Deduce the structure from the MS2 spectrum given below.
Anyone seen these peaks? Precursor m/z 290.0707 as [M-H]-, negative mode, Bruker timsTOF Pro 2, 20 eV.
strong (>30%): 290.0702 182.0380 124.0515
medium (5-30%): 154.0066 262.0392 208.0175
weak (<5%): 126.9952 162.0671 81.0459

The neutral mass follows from [M-H]- as 290.0707 + 1.0073 = 291.0780 Da.
Within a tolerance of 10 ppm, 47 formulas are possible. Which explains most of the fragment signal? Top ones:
C9H11F2N5O4 +0.2 ppm, 100%
C7H14ClN9S -0.6 ppm, 100%
C14H14ClN3O2 +1.8 ppm, 100%
C9H15Cl2N7 +4.7 ppm, 100%
No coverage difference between C14H14ClN3O2 and C9H15Cl2N7 was observed; formula = C14H14ClN3O2 (+1.8 ppm, RDBE 9).
Subformula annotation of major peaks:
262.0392 C12H9ClN3O2-, loss of ethylene (C2H4)
208.0175 C10H7ClNO2-, loss of C4H6N2
182.0380 C9H9ClNO-, loss of C5H4N2O
154.0066 C7H5ClNO-, loss of C7H8N2O
126.9952 C6H4ClO-, loss of C8H9N3O
124.0515 C5H6N3O-, loss of C9H7ClO
Matched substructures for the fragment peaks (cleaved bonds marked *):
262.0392 *Oc1c(Cl)cccc1C(*)NC(=O)c1nc[nH]c1C
208.0175 *C(=O)NC1CCOc2c(Cl)cccc21
182.0380 *NC1CCOc2c(Cl)cccc21
126.9952 *Oc1c(*)cccc1Cl
Hence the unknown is Cc1[nH]cnc1C(=O)NC1CCOc2c(Cl)cccc21, corresponding to C14H14ClN3O2.
